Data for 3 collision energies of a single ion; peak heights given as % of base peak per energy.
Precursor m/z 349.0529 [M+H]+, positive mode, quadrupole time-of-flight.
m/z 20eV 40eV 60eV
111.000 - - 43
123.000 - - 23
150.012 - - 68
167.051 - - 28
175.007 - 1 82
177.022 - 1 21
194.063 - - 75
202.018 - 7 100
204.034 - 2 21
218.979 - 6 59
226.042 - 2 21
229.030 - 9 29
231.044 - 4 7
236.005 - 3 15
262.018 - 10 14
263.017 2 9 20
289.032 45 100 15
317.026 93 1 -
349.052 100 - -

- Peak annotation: 317.026 C14H10ClN4OS+; 289.032 C13H10ClN4S+; 263.017 C11H8ClN4S+; 175.007 C7H3N4S+
- Based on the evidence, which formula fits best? C15H13ClN4O2S
- Predicted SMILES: COC(=O)C(C)Sc1ncnc2c1cnn2-c1ccc(Cl)cc1
